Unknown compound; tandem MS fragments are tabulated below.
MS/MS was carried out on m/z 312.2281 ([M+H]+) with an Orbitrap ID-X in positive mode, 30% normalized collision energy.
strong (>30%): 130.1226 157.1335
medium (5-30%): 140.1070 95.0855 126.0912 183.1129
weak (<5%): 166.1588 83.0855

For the [M+H]+ case the neutral comes to 312.2281 - 1.0073 = 311.2208 Da.
Against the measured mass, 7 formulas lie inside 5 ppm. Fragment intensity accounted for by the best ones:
C16H29N3O3 -0.2 ppm, 100%
C9H29N9OS -2.4 ppm, 63%
C11H30ClN7O +2.5 ppm, 47%
C10H30N7O2P +3.1 ppm, 63%
C9H26FN9O2 +4.7 ppm, 63%
Taking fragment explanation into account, C16H29N3O3 ranks highest (-0.2 ppm; RDBE 4).
Key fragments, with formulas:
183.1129 C9H15N2O2+, loss of C7H15NO
157.1335 C8H17N2O+, loss of C8H13NO2
140.1070 C8H14NO+, loss of C8H16N2O2
130.1226 C7H16NO+, loss of C9H14N2O2
126.0912 C7H12NO+, loss of C9H18N2O2
95.0855 C7H11+, loss of C9H19N3O3
Cleaved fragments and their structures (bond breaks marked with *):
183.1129 *C(=O)NC1CCC(C(=O)NC)CC1
157.1335 *NC1CCC(C(=O)NC)CC1
140.1070 *C1CCC(C(=O)NC)CC1
130.1226 *NC1CCCCC1CO
Top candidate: 4-({[2-(hydroxymethyl)cyclohexyl]carbamoyl}amino)-N-methylcyclohexane-1-carboxamide, C16H29N3O3, SMILES CNC(=O)C1CCC(NC(=O)NC2CCCCC2CO)CC1
